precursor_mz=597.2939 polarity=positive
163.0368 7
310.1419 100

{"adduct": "[2M+Na]+", "neutral_mass": "287.1521", "formula": "C17H21NO3", "fragments": "310.1419 C17H21NNaO3+; 163.0368 C7H8NaO3+", "smiles": "O=C(CC1(C(=O)O)CCC1)N1CCCCc2ccccc21", "instrument": "Bruker timsTOF Pro 2", "collision_energy": "40 eV", "ccs": "247.7"}
